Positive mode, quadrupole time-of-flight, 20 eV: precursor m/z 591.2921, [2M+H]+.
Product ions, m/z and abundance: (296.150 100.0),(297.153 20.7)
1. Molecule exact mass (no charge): 295.1433
2. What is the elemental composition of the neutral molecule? C16H17N5O
